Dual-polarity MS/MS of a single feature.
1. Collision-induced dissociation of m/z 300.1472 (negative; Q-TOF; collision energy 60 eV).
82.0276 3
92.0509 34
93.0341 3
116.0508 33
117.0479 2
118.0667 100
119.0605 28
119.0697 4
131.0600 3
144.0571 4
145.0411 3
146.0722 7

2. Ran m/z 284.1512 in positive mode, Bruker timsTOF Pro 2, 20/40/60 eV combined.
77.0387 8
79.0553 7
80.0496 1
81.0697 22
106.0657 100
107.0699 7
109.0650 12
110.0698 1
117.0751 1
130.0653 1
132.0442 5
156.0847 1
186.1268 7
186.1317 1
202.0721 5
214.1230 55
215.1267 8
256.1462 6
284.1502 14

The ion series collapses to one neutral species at 301.1545 from 300.1472 as [M-H]-; 301.1545 from 284.1512 as [M+H-H2O]+.
{"formula": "C15H19N5O2", "fragments": "from the [M-H]- precursor, 144.0571 C8H6N3-; 118.0667 C8H8N-; 116.0508 C8H6N-; 92.0509 C6H6N-", "smiles": "O=C(Nc1ccc(Cc2nnn[nH]2)cc1)C1(O)CCCCC1"}
